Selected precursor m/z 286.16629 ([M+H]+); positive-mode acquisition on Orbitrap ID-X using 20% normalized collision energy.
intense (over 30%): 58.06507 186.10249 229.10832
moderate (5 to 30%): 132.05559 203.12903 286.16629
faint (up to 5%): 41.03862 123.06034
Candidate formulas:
C15H19N5O (+0.2 ppm), C11H24FNO6 (+0.9 ppm), C15H27NS2 (+1.8 ppm), C12H20FN5O2 (-3.8 ppm); 7 CHNOPSFCl formulas within 5 ppm
Formula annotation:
C15H19N5O
Assigned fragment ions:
229.10832 C12H13N4O+, 203.12903 C11H15N4+, 186.10249 C11H12N3+, 132.05559 C7H6N3+, 58.06507 C3H8N+
Deduced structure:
C1(NC(=O)NC2CCN(c3ccc(C#N)cn3)CC2)CC1
